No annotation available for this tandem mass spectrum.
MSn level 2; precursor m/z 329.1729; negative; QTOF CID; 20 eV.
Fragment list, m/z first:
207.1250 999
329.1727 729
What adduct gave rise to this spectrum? [M-H]-
Top-ranked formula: C16H22N6O2
Translate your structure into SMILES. CN(C)c1nc(O)cc(C2CCN(C(=O)Cc3ccn(C)n3)C2)n1
